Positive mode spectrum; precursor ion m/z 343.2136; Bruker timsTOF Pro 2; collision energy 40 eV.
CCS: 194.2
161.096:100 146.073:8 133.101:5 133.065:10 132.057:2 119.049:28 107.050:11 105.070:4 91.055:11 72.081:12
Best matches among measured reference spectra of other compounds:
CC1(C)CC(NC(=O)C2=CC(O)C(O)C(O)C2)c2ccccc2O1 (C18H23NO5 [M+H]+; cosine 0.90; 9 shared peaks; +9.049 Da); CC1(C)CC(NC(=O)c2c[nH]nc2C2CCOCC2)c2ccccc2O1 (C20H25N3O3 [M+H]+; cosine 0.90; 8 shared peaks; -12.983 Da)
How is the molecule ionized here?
[M+H]+
Determine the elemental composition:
C19H26N4O2
What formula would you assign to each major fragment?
161.096 C11H13O+; 119.049 C8H7O+; 107.050 C7H7O+; 91.055 C7H7+; 72.081 C4H10N+
In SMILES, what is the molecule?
C1C(NC(=O)c2ccn(CCN(C)C)n2)c2ccccc2OC1(C)C
What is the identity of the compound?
N-(2,2-dimethyl-3,4-dihydro-2H-1-benzopyran-4-yl)-1-[2-(dimethylamino)ethyl]-1H-pyrazole-3-carboxamide
